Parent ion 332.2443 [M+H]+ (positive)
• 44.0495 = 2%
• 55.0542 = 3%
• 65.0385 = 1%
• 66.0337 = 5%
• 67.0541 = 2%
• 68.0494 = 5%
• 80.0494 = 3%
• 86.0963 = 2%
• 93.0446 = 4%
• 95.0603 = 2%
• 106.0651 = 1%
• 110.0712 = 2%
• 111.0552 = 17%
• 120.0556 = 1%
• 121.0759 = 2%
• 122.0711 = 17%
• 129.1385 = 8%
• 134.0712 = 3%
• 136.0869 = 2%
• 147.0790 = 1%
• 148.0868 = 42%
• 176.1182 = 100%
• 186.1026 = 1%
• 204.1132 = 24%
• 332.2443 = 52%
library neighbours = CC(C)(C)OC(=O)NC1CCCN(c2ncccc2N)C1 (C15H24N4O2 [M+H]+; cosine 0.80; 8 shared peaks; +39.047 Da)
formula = C18H29N5O
fragments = 204.1132 C11H14N3O+; 176.1182 C10H14N3+; 148.0868 C8H10N3+; 129.1385 C7H17N2+; 122.0711 C6H8N3+; 111.0552 C5H7N2O+; 68.0494 C4H6N+; 66.0337 C4H4N+
smiles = CCCN1CCN(C(=O)C2CCCN(c3nccc(C)n3)C2)CC1
name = 4-METHYL-2-[3-(4-PROPYLPIPERAZINE-1-CARBONYL)PIPERIDIN-1-YL]PYRIMIDINE
instrument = Orbitrap ID-X, MSn scans merged into one pseudo-MS2
collision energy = stepped or merged NCE 20/40/45/60
